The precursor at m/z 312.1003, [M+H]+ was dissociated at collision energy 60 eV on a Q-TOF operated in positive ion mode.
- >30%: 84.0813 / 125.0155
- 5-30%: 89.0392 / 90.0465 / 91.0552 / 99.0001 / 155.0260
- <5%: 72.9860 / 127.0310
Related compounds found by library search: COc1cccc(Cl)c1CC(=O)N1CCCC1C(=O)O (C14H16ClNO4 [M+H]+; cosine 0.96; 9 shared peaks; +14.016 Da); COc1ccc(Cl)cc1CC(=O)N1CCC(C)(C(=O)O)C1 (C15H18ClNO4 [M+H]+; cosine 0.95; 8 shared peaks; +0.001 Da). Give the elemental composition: C15H18ClNO4. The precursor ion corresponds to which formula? C15H19ClNO4+. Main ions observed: 125.0155 C7H6Cl+; 99.0001 C5H4Cl+; 90.0465 C7H6+; 89.0392 C7H5+; 84.0813 C5H10N+. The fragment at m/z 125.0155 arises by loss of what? C8H13NO4. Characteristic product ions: 125.0155 = chlorobenzyl, 91.0552 = benzyl/tropylium, 84.0813 = tetrahydropyridinium (piperidine type). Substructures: carboxylic acid; amide; methoxy; benzene ring; piperidine; aryl chloride. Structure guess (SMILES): COc1ccc(Cl)cc1CC(=O)N1CCCCC1C(=O)O. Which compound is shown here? (2R)-1-[2-(5-chloro-2-methoxyphenyl)acetyl]piperidine-2-carboxylic acid.
